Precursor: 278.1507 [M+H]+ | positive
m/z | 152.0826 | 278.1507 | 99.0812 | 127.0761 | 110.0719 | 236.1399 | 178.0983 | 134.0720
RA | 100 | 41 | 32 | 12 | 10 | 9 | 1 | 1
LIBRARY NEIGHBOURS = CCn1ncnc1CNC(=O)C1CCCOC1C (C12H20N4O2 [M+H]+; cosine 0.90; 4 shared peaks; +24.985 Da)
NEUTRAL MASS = 277.1426
CANDIDATE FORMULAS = C14H19N3O3 (+2.8 ppm), C12H24NO4P (-3.1 ppm), C12H21F2N3S (+3.6 ppm), C13H24ClNO3 (-3.8 ppm), C12H16FN7 (-6.1 ppm); 12 CHNOPSFCl formulas within 10 ppm
FORMULA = C14H19N3O3
SMILES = CC(=O)Nc1cccnc1NC(=O)C1CCCOC1C
INSTRUMENT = Bruker timsTOF Pro 2
COLLISION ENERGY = 20 eV
CCS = 159.3
